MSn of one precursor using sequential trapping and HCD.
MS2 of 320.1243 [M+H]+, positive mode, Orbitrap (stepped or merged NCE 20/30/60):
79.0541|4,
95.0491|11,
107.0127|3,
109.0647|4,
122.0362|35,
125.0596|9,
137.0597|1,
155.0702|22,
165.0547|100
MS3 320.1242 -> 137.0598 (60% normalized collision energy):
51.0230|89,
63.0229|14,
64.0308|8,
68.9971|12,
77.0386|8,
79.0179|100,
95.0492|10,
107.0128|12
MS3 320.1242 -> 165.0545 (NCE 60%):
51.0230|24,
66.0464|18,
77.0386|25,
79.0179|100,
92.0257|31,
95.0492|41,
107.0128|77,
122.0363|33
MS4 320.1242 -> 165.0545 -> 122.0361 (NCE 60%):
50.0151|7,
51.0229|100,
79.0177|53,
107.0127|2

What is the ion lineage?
C15H18N3O5+ -(C7H9N3O3)-> C8H9O2+
C15H18N3O5+ -(C6H9N3O2)-> C9H9O3+ -(C2H3O)-> C7H6O2+
FORMULA	C15H17N3O5
SMILES	COc1cc(OC)cc(C(=O)N2CCC3(C2)NC(=O)NC3=O)c1
